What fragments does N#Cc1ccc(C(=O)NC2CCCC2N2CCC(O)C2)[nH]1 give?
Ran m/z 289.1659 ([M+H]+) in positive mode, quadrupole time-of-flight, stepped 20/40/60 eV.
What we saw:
large (> 30 %): 84.0810 [C5H10N+]	119.0248 [C6H3N2O+]	202.0980 [C11H12N3O+]	289.1661 [C15H21N4O2+]
medium (5–30 %): 67.0545 [C5H7+]	88.0758 [C4H10NO+]	91.0296 [C5H3N2+]	93.0454 [C5H5N2+]	136.0514 [C6H6N3O+]	154.1234 [C9H16NO+]	171.1500 [C9H19N2O+]
small (≤ 5 %): 65.0387 [C5H5+]	70.0656 [C4H8N+]
CCS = 173.8
